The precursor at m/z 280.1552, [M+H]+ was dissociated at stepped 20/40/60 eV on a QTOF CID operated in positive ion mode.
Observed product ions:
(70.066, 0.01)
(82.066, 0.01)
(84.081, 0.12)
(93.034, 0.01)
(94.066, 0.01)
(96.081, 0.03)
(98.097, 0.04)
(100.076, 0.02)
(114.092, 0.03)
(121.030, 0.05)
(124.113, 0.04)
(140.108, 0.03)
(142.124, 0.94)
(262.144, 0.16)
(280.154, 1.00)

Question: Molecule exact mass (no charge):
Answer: 279.1471
Question: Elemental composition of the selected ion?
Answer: C15H22NO4+
Question: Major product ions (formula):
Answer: 262.144 C15H20NO3+, 142.124 C8H16NO+, 140.108 C8H14NO+, 124.113 C8H14N+, 121.030 C7H5O2+, 98.097 C6H12N+, 84.081 C5H10N+
Question: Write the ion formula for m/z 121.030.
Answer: C7H5O2+
Question: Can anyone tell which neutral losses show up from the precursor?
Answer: H2O (water) to 262.144
Question: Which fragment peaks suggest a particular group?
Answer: 100.076 = methylene-morpholinium
Question: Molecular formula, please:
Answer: C15H21NO4
Question: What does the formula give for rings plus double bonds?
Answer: 6
Question: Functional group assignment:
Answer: carboxylic acid, tertiary amine, benzene ring, morpholine
Question: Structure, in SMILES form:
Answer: CC1CN(CCOc2ccccc2C(=O)O)CC(C)O1
